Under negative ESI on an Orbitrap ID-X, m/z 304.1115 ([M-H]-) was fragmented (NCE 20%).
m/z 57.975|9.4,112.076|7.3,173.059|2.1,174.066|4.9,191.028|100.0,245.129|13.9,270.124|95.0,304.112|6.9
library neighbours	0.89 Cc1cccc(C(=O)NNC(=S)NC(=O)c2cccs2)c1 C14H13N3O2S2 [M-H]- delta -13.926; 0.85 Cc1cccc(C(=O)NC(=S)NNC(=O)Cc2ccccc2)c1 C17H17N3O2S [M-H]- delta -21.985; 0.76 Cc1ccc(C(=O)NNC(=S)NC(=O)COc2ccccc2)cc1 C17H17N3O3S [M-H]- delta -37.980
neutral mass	305.1198
candidate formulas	C12H17F2N3O4 (+0.2 ppm), C9H22Cl2FN5O (+0.8 ppm), C15H19N3O2S (-3.3 ppm), C9H18F3N3O5 (-3.5 ppm), C12H21Cl2N5 (+4.5 ppm); 20 CHNOPSFCl formulas within 5 ppm
formula	C15H19N3O2S
name	N-{[4-(acetylamino)phenyl]carbamothioyl}cyclopentanecarboxamide
smiles	CC(=O)Nc1ccc(NC(=S)NC(=O)C2CCCC2)cc1
